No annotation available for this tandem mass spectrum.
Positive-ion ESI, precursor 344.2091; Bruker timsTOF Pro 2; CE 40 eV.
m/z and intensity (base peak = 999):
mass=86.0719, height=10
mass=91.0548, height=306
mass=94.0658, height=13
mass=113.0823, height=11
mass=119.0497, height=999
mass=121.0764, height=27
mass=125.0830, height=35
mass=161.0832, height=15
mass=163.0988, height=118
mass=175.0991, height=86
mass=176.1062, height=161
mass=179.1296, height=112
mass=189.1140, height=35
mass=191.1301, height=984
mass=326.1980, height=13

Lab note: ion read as [M+H]+, so M = 344.2091 - 1.0073 = 343.2018 Da.
Neutral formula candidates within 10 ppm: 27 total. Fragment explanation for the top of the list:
C15H26FN5O3 -0.4 ppm, 99%
C16H30N3O3P -1.9 ppm, 100%
C18H25N5O2 +2.9 ppm, 100%
C13H23F2N9 -7.6 ppm, 100%
Although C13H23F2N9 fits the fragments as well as C18H25N5O2 does, the formula is C18H25N5O2 (+2.9 ppm, RDBE 9).
Interpreting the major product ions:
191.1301 C10H15N4+, loss of C8H11NO2
176.1062 C11H14NO+, loss of C7H12N4O
163.0988 C8H11N4+, loss of C10H15NO2
119.0497 C8H7O+, loss of C10H19N5O
91.0548 C7H7+, loss of C11H19N5O2
Portions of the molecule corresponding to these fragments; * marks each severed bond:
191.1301 *CC1CC(c2nnc(N(C)C)[nH]2)CC1*
176.1062 *CC(*)CNC(=O)c1cccc(C)c1
119.0497 *C(=O)c1cccc(C)c1
91.0548 *c1cccc(C)c1
Candidate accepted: Cc1cccc(C(=O)NCC2CC(c3nnc(N(C)C)[nH]3)CC2O)c1, C18H25N5O2.
